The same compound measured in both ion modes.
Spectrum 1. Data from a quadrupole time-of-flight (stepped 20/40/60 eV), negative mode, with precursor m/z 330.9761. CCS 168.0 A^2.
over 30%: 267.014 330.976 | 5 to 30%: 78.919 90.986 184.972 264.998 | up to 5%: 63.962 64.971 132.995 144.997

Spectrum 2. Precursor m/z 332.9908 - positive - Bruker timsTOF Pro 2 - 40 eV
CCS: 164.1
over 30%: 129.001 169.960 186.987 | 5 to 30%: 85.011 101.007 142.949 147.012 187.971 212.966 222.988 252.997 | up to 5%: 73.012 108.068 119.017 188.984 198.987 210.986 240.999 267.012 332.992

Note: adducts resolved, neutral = 331.9834 from 330.9761 as [M-H]-, 331.9835 from 332.9908 as [M+H]+.
Question: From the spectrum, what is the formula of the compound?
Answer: C11H13BrN2O3S
Question: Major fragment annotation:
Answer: from the [M-H]- precursor, 267.014 C11H12BrN2O-, 264.998 C11H10BrN2O-, 184.972 C6H6BrN2-, 90.986 C2H3O2S-, 78.919 Br-
Question: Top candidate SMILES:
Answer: Cc1nc(NC(=O)C2CCS(=O)(=O)C2)ccc1Br
